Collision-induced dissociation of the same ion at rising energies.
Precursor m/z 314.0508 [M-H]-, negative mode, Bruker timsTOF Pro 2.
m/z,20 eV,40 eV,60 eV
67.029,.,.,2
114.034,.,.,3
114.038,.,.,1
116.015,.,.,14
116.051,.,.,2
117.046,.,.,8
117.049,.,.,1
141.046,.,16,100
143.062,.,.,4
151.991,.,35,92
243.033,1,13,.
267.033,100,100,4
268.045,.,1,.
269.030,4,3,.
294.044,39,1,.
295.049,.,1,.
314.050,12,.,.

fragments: 294.044 C16H9ClN3O-, 151.991 C7H3ClNO-, 141.046 C9H5N2-, 116.015 C7H2NO-
formula: C16H11ClFN3O
smiles: O=C(Nc1ccc(Cl)cc1F)c1ccc(-n2cccn2)cc1
